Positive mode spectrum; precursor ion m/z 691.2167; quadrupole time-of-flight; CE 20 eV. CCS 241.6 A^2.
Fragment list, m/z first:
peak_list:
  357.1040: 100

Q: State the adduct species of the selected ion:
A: [2M+Na]+
Q: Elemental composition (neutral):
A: C14H17F3N2O4
